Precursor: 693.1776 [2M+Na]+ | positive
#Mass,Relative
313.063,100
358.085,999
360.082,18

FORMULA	C15H17N3O4S
RDBE	9
INSTRUMENT	Bruker timsTOF Pro 2
COLLISION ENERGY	60 eV
CCS	235.0
